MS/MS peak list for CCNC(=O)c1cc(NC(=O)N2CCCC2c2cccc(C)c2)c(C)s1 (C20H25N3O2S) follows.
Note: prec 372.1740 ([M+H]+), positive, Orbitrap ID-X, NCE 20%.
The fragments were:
70.065[6%] [C4H8N+], 119.049[100%], 145.101[28%] [C11H13+], 162.128[20%] [C11H16N+], 185.074[41%] [C8H13N2OS+], 188.107[67%] [C12H14NO+], 194.092[15%], 211.054[13%] [C9H11N2O2S+], 301.137[14%] [C17H21N2OS+], 327.115[6%] [C18H19N2O2S+], 372.174[65%] [C20H26N3O2S+]
